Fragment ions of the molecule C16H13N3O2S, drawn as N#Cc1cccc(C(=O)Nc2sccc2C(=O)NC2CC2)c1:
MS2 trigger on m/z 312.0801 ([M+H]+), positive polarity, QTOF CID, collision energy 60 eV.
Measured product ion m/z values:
74.0126	25
75.0235	72
76.0182	26
102.0342	999
130.0292	327
130.0415	71
